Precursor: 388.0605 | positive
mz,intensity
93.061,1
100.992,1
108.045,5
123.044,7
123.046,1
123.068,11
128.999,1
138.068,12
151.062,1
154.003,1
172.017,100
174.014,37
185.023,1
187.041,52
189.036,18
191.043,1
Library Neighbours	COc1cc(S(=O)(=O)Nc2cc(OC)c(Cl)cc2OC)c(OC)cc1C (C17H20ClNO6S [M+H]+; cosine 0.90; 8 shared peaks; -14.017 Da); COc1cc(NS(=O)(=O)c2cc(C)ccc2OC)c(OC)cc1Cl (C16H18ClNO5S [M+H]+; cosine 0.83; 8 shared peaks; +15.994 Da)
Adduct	[M+H]+
Neutral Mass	387.0543
Candidate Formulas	C16H18ClNO6S (-2.9 ppm), C14H12ClF2N5O4 (-3.5 ppm), C15H8ClF2N9 (-7.0 ppm); 183 CHNOPSFCl formulas within 10 ppm
Formula	C16H18ClNO6S
Fragments	172.017 C7H7ClNO2+; 123.068 C7H9NO+; 123.044 C7H7O2+
Rdbe	8
Smiles	c1(Cl)cc(OC)c(NS(=O)(=O)c2cc(OC)ccc2OC)cc1OC
Instrument	Bruker timsTOF Pro 2
Collision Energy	40 eV
Ccs	180.8
